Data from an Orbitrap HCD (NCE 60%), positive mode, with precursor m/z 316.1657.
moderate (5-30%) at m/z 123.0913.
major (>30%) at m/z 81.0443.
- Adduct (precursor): [M+H]+
- Exact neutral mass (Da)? 315.1583
- Formula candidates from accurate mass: C8H23FN7O3P (+0.1 ppm), C17H21N3O3 (+0.4 ppm), C14H22FN3O4 (-3.2 ppm), C12H21F4N3O2 (+4.5 ppm), C15H26NO4P (-4.8 ppm); 17 CHNOPSFCl formulas within 5 ppm
- What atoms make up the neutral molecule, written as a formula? C17H21N3O3
- Product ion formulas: 123.0913 C7H11N2+; 81.0443 C4H5N2+
- Which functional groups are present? carboxylic acid; tertiary amine; benzene ring; pyrazole
- SMILES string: CC(C)n1ccc(CN2CCOc3ccccc3C2C(=O)O)n1
